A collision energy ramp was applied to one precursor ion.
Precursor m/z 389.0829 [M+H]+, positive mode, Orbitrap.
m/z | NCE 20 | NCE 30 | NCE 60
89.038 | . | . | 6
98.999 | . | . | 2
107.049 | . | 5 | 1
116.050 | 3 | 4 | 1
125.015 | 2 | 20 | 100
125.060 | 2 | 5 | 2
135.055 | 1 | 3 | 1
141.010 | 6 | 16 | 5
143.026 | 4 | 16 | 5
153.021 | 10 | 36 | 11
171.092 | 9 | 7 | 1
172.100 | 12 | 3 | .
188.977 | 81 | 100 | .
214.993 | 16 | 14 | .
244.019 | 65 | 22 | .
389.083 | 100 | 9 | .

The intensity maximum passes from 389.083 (C18H18ClN4O2S+) at low energy to 125.015 (C7H6Cl+) at high energy.
List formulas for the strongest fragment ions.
244.019 C10H11ClNO2S+; 214.993 C9H8ClO2S+; 188.977 C7H6ClO2S+; 125.015 C7H6Cl+
What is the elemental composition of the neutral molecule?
C18H17ClN4O2S
Suggested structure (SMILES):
Cc1ccc(Cl)cc1S(=O)(=O)N1CC(n2cc(-c3ccccc3)nn2)C1
